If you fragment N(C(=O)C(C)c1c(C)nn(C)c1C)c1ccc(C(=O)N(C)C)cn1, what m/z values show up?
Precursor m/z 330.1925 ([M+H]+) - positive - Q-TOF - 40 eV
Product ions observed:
137.108	999
165.103	285
166.099	180
123.056	64
121.041	39
Ion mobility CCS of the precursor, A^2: 187.7
